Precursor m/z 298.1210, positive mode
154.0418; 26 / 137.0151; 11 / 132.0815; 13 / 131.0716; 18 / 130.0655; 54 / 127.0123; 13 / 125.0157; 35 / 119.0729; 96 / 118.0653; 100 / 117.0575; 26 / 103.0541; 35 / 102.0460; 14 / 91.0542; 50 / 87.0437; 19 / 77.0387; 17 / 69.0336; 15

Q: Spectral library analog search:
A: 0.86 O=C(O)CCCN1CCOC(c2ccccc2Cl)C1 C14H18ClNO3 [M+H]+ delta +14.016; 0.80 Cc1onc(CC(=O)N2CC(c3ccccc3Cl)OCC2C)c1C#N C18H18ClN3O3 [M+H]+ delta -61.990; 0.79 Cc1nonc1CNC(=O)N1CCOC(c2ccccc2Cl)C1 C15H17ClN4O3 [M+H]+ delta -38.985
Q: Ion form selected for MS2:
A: [M+H]+
Q: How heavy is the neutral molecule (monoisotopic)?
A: 297.1132
Q: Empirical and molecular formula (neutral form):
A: C15H20ClNO3
Q: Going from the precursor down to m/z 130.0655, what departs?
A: C6H13ClO3
Q: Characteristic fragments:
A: 125.0157 = chlorobenzyl; 91.0542 = benzyl/tropylium; 77.0387 = phenyl
Q: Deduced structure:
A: CC1COC(c2ccccc2Cl)CN1CCCC(=O)O
Q: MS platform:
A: Bruker timsTOF Pro 2
Q: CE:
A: 60 eV
Q: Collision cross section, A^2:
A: 163.9
